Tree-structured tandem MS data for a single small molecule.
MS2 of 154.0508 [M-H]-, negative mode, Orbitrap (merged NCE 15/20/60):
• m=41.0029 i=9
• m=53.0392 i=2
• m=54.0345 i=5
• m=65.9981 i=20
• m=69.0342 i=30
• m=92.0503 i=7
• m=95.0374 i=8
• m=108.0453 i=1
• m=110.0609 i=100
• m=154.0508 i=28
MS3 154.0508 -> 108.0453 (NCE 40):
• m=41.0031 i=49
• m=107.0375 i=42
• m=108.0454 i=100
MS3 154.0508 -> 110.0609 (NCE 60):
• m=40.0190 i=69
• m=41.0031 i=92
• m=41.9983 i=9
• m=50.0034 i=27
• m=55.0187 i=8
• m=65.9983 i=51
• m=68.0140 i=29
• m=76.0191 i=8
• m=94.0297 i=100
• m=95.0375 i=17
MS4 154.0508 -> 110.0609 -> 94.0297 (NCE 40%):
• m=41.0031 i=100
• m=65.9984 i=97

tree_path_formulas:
C7H8NO3- -(CH2O2)-> C6H6NO-
C7H8NO3- -(CO2)-> C6H8NO- -(CH4)-> C5H4NO-
- Give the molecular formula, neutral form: C7H9NO3
- Putative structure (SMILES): CCc1onc(C)c1C(=O)O
